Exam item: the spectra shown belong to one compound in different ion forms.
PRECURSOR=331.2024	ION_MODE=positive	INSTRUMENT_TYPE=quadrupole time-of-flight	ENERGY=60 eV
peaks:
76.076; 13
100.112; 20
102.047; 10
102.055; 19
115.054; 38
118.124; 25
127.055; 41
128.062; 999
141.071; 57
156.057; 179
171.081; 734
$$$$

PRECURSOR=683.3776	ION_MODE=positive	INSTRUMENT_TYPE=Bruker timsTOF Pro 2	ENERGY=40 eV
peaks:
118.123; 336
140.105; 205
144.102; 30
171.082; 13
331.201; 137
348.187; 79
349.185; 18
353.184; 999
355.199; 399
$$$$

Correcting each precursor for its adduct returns 330.1951 from 331.2024 as [M+H]+, 330.1942 from 683.3776 as [2M+Na]+.
formula: C19H26N2O3
fragments: from the [M+H]+ precursor, 171.081 C12H11O+; 156.057 C11H8O+; 141.071 C11H9+; 128.062 C10H8+; 127.055 C10H7+
smiles: COc1ccc2cc(CNC(=O)N(CC(C)O)C(C)C)ccc2c1
name: 3-(2-hydroxypropyl)-1-[(6-methoxynaphthalen-2-yl)methyl]-3-(propan-2-yl)urea
